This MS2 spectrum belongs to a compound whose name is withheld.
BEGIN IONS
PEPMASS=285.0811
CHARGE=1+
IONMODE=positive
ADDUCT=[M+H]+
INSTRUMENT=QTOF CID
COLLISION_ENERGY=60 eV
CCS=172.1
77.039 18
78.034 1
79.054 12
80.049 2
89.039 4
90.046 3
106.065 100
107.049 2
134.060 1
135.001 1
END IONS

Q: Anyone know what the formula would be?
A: C14H12N4OS
Q: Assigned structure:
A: NC(=O)c1ccc(CNc2ncnc3sccc23)cc1
Q: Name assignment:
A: 4-[({thieno[2,3-d]pyrimidin-4-yl}amino)methyl]benzamide
